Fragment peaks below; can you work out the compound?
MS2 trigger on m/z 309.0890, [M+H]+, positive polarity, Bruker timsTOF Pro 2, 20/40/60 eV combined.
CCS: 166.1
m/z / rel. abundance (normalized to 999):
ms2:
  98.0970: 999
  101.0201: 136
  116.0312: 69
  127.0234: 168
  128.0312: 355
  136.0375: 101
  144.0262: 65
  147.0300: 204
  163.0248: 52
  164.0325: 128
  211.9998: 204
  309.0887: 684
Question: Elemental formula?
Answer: C12H15F3N2O2S
Question: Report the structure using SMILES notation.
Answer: C1(C)CN(S(=O)(=O)c2ccc(C(F)(F)F)nc2)CC1C
Question: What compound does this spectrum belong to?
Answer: 5-[(3,4-dimethylpyrrolidin-1-yl)sulfonyl]-2-(trifluoromethyl)pyridine
